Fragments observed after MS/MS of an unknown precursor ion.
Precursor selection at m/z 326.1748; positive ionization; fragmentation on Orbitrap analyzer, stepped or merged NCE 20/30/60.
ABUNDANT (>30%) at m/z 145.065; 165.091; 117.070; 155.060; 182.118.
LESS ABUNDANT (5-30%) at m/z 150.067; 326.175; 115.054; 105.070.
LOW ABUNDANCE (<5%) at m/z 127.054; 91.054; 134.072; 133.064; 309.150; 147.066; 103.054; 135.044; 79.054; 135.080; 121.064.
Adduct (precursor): [M+H]+. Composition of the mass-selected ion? C20H24NO3+. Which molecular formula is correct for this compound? C20H23NO3. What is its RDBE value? 10. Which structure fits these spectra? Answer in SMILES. COc1ccc(CCNC(=O)C2CC2c2ccccc2)cc1OC.
